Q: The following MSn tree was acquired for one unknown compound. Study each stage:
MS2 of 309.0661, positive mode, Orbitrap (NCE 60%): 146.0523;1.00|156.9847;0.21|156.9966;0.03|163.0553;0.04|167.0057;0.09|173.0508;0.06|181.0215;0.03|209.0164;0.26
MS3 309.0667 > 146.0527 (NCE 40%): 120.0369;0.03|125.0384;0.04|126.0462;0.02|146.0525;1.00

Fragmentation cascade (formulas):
C12H11ClFN6O+ -(C2H4ClN6O)-> C10H7F+
{"adduct": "[M+H]+", "formula": "C12H10ClFN6O", "name": "N~1~-{[5-(3-chloro-4-fluorophenyl)furan-2-yl]methyl}-1H-tetrazole-1,5-diamine", "smiles": "Nc1nnnn1NCc1ccc(-c2ccc(F)c(Cl)c2)o1"}
